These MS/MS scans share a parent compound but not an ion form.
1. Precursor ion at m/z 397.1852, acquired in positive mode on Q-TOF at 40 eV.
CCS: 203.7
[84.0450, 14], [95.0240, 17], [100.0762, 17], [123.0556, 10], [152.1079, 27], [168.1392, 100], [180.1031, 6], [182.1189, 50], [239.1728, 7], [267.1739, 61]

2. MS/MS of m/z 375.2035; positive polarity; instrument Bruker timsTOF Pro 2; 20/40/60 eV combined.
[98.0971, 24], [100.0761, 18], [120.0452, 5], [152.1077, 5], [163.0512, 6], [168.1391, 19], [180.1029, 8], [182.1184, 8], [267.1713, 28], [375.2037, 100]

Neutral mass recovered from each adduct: 374.1960 from 397.1852 as [M+Na]+; 374.1962 from 375.2035 as [M+H]+.
Predicted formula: C19H26N4O4. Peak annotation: from the [M+Na]+ precursor, 182.1189 C10H16NO2+; 168.1392 C10H18NO+; 152.1079 C9H14NO+; 100.0762 C5H10NO+; 95.0240 C4H3N2O+. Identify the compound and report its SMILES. O=C(CCc1nc(-c2ccco2)no1)N1CCC(CN2CCOCC2)CC1.
